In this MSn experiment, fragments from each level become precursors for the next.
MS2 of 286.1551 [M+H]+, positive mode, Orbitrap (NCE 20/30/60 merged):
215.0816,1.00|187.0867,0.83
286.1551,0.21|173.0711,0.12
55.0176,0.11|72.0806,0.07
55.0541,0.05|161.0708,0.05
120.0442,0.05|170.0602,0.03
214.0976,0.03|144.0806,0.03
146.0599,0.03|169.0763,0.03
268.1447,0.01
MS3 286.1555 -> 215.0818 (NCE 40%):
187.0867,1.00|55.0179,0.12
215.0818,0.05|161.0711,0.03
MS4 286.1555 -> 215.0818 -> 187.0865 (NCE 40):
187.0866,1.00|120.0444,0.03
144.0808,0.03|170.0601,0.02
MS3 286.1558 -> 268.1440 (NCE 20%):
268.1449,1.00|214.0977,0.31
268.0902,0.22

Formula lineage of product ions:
C16H20N3O2+ -(C4H9N)-> C12H11N2O2+ -(CO)-> C11H11N2O+
C16H20N3O2+ -(H2O)-> C16H18N3O+
Question: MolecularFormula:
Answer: C16H19N3O2
Question: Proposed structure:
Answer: c12ccccc1c(=O)[nH]c(CCCC(=O)NC1CC1C)n2
